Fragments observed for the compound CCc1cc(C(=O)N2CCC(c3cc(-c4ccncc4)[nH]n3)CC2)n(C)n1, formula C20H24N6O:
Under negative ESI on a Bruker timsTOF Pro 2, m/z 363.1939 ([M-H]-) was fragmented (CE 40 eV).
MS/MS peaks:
mz=183.0795, rel=0.06 / mz=198.1038, rel=1.00, id=C12H12N3- / mz=210.1032, rel=0.32, id=C13H12N3- / mz=363.1945, rel=0.13, id=C20H23N6O-
CCS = 202.6
